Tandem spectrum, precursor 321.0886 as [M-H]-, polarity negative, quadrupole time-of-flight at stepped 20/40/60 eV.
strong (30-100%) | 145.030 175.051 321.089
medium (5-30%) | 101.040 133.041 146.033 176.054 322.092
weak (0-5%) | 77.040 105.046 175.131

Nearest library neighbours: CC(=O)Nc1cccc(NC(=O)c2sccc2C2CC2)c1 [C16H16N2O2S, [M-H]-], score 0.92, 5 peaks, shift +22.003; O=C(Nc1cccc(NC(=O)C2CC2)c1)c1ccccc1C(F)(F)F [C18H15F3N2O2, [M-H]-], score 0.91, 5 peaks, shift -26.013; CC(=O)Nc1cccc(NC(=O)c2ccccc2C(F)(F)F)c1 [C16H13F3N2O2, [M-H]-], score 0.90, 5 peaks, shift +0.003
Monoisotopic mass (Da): 322.0954
Identify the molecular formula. C18H14N2O4
Elemental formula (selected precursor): C18H13N2O4-
Q: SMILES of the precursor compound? CC(=O)Nc1ccc(NC(=O)c2cc(=O)c3ccccc3o2)cc1
